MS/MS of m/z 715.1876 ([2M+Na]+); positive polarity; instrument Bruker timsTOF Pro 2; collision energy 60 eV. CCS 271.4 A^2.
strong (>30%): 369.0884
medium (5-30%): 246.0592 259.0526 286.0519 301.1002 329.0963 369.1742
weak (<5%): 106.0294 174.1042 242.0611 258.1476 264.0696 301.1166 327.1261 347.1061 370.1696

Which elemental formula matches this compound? C17H18N2O4S. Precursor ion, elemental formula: C34H36N4NaO8S2+. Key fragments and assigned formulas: 301.1002 C16H17N2O2S+. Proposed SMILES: CC(C)Oc1ccc(-c2nc(C(=O)NC3(C(=O)O)CC3)cs2)cc1.
